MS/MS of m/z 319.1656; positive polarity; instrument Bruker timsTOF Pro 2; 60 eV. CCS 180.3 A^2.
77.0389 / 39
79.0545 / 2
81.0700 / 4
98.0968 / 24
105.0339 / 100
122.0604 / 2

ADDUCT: [M+H]+
FORMULA: C17H22N2O4
FRAGMENTS: 105.0339 C7H5O+; 98.0968 C6H12N+; 81.0700 C6H9+; 77.0389 C6H5+
SMILES: O=C(CCNC(=O)c1ccccc1)NC1(C(=O)O)CCCCC1
